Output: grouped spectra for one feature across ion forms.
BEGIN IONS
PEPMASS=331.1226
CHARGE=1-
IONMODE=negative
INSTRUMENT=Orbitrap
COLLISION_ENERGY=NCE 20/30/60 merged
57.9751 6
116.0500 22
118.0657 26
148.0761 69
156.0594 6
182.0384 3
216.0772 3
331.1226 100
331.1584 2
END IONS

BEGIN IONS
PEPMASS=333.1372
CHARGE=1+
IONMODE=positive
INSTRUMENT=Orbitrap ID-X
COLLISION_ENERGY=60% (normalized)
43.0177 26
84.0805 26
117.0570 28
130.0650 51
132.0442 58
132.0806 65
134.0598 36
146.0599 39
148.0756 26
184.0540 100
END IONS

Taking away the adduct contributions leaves 332.1299 from 331.1226 as [M-H]-, 332.1299 from 333.1372 as [M+H]+.
Formula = C16H20N4O2S
Fragments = from the [M-H]- precursor, 182.0384 C7H8N3OS-; 156.0594 C6H10N3S-; 148.0761 C9H10NO-; 118.0657 C8H8N-; 116.0500 C8H6N-
Smiles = CCCCc1nnc(NC(=O)N2CC(CO)c3ccccc32)s1
